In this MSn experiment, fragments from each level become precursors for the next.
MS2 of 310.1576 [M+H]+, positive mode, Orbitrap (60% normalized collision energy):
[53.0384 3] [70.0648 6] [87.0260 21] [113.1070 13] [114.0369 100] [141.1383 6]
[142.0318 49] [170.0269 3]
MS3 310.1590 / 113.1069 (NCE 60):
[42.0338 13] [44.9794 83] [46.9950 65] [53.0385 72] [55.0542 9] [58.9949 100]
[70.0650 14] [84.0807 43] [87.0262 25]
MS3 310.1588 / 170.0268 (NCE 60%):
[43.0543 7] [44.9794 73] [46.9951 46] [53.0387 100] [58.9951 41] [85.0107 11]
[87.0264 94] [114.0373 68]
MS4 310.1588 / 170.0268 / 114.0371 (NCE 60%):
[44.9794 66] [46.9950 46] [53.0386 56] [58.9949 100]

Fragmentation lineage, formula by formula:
C15H24N3O2S+, minus C9H11NO2S gives C6H13N2+
C15H24N3O2S+, minus C8H16N2 gives C7H8NO2S+, minus C2O2 gives C5H8NS+
Q: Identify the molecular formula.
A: C15H23N3O2S
Q: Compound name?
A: 3-(2-{[1,3'-bipyrrolidin]-1'-yl}-2-oxoethyl)-4,5-dimethyl-2,3-dihydro-1,3-thiazol-2-one
Q: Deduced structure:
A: Cc1sc(=O)n(CC(=O)N2CCC(N3CCCC3)C2)c1C
